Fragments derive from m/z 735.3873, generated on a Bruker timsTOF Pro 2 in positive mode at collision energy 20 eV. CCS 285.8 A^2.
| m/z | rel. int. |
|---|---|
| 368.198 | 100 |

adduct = [2M+H]+
formula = C21H25N3O3
precursor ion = C42H51N6O6+
